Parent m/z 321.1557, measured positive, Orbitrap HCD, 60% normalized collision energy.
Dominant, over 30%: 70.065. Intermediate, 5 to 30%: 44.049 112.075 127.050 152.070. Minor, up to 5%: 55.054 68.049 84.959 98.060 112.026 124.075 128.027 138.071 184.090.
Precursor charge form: [M+H]+. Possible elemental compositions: C15H20N4O4 (-0.1 ppm), C15H28O3S2 (+1.4 ppm), C15H26ClFN2S (-1.6 ppm), C9H21N8O3P (+3.1 ppm), C8H17F5N8 (-3.8 ppm); 16 CHNOPSFCl formulas within 5 ppm. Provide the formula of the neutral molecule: C15H20N4O4. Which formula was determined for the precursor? C15H21N4O4+. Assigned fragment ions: 152.070 C8H10NO2+; 127.050 C5H7N2O2+; 112.075 C6H10NO+; 70.065 C4H8N+; 44.049 C2H6N+.
